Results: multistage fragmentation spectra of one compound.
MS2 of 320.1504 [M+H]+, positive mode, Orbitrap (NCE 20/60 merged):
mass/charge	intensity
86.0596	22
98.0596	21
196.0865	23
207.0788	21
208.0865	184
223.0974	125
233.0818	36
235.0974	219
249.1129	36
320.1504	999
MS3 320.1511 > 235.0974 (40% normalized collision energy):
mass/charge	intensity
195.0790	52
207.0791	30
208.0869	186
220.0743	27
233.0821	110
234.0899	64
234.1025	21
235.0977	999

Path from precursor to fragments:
C18H18N5O+ -(C4H7NO)-> C14H11N4+
Formula: C18H17N5O
Smiles: N1(C=Nc2cc(C)c(C#N)c3nc4ccccc4n23)CCOCC1
Name: 3-methyl-1-[(4-morpholinylmethylene)amino]pyrido[1,2-a]benzimidazole-4-carbonitrile
